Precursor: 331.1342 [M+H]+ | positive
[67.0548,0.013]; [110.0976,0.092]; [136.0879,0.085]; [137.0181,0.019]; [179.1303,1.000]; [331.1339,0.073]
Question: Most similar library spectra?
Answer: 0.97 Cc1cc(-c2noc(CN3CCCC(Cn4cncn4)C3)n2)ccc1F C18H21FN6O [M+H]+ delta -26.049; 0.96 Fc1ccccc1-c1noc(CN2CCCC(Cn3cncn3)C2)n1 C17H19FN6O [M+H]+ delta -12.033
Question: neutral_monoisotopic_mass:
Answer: 330.1263
Question: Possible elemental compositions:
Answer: C15H24ClN2O2P (+1.6 ppm), C15H18N6OS (+1.9 ppm), C20H20F2S (+4.7 ppm), C17H16F2N4O (-6.9 ppm), C17H18F4O2 (+8.0 ppm); 61 CHNOPSFCl formulas within 10 ppm
Question: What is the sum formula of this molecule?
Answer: C15H18N6OS
Question: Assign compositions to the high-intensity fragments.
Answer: 179.1303 C9H15N4+; 136.0879 C7H10N3+; 110.0976 C7H12N+
Question: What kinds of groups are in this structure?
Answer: tertiary amine, piperidine, thiophene
Question: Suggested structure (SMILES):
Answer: c1ncn(CC2CCCN(Cc3nc(-c4ccsc4)no3)C2)n1
Question: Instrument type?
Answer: Bruker timsTOF Pro 2
Question: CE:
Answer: stepped 20/40/60 eV
Question: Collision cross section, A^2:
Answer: 177.0
